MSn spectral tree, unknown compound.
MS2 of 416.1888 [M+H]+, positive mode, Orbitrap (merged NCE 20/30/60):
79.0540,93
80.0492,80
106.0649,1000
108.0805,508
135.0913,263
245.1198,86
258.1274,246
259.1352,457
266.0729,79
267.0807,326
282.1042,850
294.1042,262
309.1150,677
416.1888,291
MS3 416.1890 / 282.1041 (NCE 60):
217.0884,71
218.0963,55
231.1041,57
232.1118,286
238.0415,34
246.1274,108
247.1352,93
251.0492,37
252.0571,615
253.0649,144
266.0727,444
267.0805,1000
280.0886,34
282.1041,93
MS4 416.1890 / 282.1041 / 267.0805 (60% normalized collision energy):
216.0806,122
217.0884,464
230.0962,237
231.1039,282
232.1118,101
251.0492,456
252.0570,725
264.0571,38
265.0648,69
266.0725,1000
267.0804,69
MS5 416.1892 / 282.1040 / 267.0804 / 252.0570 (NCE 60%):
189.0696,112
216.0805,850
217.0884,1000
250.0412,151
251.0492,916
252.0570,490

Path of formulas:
C26H27ClN3+, minus C8H10N2 gives C18H17ClN+, minus CH3 gives C17H14ClN+, minus CH3 gives C16H11ClN+
Question: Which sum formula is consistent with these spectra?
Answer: C26H26ClN3
Question: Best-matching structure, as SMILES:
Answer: Cc1cncc(CN2CCC(=C3c4ccc(Cl)cc4CCc4cccnc43)CC2)c1
Question: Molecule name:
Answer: Rupatadine
